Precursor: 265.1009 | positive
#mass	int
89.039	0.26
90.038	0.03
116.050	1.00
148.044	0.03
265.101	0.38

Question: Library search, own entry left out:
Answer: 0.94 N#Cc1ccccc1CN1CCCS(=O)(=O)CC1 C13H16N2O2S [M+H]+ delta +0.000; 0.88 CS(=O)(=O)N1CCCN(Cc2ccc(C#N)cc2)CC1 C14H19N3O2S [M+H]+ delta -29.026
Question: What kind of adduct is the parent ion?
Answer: [M+H]+
Question: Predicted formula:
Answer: C13H16N2O2S
Question: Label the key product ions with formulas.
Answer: 116.050 C8H6N+, 89.039 C7H5+
Question: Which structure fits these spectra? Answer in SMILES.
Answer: N#Cc1ccc(CN2CCCS(=O)(=O)CC2)cc1
Question: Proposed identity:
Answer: 4-[(1,1-dioxo-1lambda6,4-thiazepan-4-yl)methyl]benzonitrile
Question: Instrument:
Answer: Bruker timsTOF Pro 2
Question: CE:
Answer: 20/40/60 eV combined
Question: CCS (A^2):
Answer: 163.9
